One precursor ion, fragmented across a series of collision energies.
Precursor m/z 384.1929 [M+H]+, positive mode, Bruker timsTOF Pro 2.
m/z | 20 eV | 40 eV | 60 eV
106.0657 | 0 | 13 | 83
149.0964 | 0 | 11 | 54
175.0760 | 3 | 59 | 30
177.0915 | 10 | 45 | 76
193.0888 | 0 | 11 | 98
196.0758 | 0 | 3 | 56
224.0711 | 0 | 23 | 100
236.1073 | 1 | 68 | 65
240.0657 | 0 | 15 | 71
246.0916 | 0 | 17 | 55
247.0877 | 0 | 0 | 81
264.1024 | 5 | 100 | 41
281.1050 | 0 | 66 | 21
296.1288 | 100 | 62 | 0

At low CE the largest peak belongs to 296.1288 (C18H18NO3+); by high CE, 224.0711 (C14H10NO2+) is largest.
fragments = 296.1288 C18H18NO3+, 264.1024 C17H14NO2+, 247.0877 C16H11N2O+, 246.0916 C17H12NO+, 236.1073 C16H14NO+, 224.0711 C14H10NO2+, 196.0758 C13H10NO+, 193.0888 C14H11N+
formula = C21H25N3O4
smiles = COc1cc(CNc2cccc(C(=O)N(C)CC(N)=O)c2)c2c(c1)CC(C)O2
